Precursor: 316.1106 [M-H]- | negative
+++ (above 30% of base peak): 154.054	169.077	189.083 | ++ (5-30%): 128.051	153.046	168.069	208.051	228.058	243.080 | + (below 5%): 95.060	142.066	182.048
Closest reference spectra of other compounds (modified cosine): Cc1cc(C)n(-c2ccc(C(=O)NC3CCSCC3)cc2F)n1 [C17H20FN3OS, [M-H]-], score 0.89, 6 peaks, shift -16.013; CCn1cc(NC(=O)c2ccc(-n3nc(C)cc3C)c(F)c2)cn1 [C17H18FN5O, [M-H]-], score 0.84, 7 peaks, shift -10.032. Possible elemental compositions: C16H16FN3O3 (+1.0 ppm), C9H16FN9OS (-1.2 ppm), C12H20F4NO2P (+3.5 ppm), C16H16F5N (-7.6 ppm), C12H12FN9O (+9.4 ppm); 50 CHNOPSFCl formulas within 10 ppm. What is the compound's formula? C16H16FN3O3. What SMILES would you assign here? C1CC1(NC(=O)c1ccc(-n2nc(C)cc2C)c(F)c1)C(=O)O. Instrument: Bruker timsTOF Pro 2. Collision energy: 40 eV. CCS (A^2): 184.4.
